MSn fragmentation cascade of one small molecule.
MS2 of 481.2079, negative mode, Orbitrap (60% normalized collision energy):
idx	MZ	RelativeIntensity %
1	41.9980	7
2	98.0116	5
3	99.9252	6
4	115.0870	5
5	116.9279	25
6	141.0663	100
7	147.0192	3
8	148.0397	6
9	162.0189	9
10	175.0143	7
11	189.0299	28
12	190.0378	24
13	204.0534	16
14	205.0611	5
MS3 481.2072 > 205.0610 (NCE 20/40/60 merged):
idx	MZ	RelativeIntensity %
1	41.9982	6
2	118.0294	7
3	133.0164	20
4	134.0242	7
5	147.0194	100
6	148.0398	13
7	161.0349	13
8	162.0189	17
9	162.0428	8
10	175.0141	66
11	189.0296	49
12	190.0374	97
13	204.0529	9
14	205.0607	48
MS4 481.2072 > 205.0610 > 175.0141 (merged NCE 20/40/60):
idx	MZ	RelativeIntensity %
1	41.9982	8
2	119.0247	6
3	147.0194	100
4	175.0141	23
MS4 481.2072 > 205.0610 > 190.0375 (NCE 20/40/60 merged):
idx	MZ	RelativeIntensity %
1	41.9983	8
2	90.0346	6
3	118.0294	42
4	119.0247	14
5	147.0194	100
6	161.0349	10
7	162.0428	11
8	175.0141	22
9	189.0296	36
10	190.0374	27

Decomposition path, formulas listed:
C25H29N4O6- -(C15H20N2O3)-> C10H9N2O3- -(C2H6)-> C8H3N2O3-
C25H29N4O6- -(C15H20N2O3)-> C10H9N2O3- -(CH3)-> C9H6N2O3-
adduct	[M-H]-
formula	C25H30N4O6
smiles	COc1cc2ncn(CC(=O)NC(C(=O)NCCc3ccc(O)cc3)C(C)C)c(=O)c2cc1OC
